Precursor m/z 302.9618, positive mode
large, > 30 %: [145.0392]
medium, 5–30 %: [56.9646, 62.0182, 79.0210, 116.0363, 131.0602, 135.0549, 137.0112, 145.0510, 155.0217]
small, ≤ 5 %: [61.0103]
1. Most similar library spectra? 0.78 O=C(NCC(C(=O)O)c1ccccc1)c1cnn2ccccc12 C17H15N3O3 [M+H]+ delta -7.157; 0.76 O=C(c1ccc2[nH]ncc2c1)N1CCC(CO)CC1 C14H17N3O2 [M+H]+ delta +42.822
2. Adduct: [M+H]+
3. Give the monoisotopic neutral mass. 301.9552
4. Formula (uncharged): C9H7IN2O2
5. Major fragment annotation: 145.0392 C8H5N2O+, 135.0549 C7H7N2O+, 131.0602 C8H7N2+, 116.0363 C7H4N2+
6. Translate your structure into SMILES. c12c(C(=O)OC)cccc1n[nH]c2I
7. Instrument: Orbitrap ID-X
8. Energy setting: 60% (normalized)
